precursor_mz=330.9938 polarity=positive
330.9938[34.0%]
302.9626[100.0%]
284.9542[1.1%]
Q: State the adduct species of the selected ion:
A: [M+H]+
Q: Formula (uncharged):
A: C11H11IN2O2
Q: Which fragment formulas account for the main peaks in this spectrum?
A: 302.9626 C9H8IN2O2+
Q: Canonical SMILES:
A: CCOC(=O)c1nc2cc(C)ccn2c1I
Q: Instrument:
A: Orbitrap ID-X
Q: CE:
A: 20% (normalized)
